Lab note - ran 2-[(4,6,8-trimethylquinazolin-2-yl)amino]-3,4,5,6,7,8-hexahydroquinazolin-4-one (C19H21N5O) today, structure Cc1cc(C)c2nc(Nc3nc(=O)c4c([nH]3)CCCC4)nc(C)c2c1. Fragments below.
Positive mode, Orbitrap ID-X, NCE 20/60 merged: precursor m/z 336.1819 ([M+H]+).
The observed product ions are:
mass=336.1817;height=100[C19H22N5O+] mass=213.1135;height=41 mass=188.1182;height=29[C11H14N3+] mass=189.1022;height=25 mass=171.0917;height=18[C11H11N2+] mass=124.0756;height=12
mass=214.0975;height=6 mass=149.0709;height=5[C8H9N2O+] mass=291.1605;height=4 mass=266.1652;height=3
